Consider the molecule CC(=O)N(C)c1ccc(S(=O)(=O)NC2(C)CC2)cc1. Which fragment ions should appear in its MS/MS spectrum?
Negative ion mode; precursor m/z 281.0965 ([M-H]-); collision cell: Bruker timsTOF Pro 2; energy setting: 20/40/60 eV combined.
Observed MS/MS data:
133.052 (53) (C8H7NO-)
147.069 (103) (C9H9NO-)
148.077 (636) (C9H10NO-)
162.091 (31)
173.071 (37)
187.087 (64)
202.112 (63)
212.039 (417) (C9H10NO3S-)
217.134 (70)
237.033 (27) (C10H9N2O3S-)
252.057 (38) (C11H12N2O3S-)
281.097 (1000) (C13H17N2O3S-)
CCS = 167.6
